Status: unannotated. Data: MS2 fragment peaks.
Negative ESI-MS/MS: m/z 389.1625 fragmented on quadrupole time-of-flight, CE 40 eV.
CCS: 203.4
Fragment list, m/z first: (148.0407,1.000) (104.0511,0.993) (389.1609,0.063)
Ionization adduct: [M-H]-
Which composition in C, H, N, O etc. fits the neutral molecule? C22H22N4O3
Substructures: amide, benzene ring, pyrazole
Deduced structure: Cc1ccc(-n2nc(C(C)C)cc2NC(=O)c2cccc3c2oc(=O)n3C)cc1
